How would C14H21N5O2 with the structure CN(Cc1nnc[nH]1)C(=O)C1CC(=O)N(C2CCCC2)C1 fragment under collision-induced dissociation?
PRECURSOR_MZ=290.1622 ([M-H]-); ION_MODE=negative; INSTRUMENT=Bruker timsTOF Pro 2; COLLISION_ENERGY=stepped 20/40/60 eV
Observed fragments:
- TALL (over 30%): 112.0409 290.1631
- MEDIUM (5 to 30%): 84.0455 111.0684 209.1306
